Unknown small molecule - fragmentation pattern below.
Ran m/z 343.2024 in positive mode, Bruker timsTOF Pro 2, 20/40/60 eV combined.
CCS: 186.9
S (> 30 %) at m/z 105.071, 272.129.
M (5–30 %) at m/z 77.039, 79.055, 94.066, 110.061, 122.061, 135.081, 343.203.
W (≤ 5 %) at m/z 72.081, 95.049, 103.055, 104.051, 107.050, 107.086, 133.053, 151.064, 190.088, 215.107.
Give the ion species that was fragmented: [M+H]+
Molecular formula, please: C20H26N2O3
Which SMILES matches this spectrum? Cc1cccc(OCC(=O)NCC(c2ccco2)N2CCCC2)c1C
